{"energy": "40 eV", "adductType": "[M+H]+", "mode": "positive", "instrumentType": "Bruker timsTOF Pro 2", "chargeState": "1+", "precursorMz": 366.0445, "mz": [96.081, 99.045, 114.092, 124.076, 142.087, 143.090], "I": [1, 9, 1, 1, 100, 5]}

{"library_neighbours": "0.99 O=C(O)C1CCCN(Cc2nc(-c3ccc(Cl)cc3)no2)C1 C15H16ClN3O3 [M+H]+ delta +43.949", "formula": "C15H16BrN3O3", "fragments": "142.087 C7H12NO2+; 99.045 C5H7O2+", "rdbe": "9", "smiles": "O=C(O)C1CCCN(Cc2nc(-c3cccc(Br)c3)no2)C1", "name": "1-{[3-(3-bromophenyl)-1,2,4-oxadiazol-5-yl]methyl}piperidine-3-carboxylic acid"}
